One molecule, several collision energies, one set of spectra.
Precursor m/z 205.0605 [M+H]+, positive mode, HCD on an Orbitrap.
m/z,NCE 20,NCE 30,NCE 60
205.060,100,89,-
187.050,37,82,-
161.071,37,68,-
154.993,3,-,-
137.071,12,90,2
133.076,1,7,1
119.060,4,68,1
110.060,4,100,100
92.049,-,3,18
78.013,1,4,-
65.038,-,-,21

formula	C10H8N2O3
smiles	Cc1ccc2ncc(C(=O)O)c(=O)n2c1
name	7-methyl-4-oxo-4H-pyrido[1,2-a]pyrimidine-3-carboxylic acid
